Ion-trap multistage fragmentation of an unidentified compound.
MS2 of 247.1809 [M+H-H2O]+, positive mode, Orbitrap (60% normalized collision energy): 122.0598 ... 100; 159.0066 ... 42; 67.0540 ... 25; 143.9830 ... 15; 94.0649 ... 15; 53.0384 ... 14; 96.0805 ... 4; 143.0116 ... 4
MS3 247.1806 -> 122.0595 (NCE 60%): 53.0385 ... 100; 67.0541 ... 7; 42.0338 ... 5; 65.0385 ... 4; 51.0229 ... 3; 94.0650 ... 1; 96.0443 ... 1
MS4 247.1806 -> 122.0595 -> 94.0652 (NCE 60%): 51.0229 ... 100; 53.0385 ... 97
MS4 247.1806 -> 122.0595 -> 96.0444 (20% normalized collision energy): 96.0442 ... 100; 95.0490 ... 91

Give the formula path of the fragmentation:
C15H23N2O+ -(C8H15N)-> C7H8NO+ -(CO)-> C6H8N+
C15H23N2O+ -(C8H15N)-> C7H8NO+ -(C2H2)-> C5H6NO+
Elemental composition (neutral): C15H24N2O2. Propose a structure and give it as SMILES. c1cc(C)n(C)c1C(=O)NCC1(O)CCCCCC1.
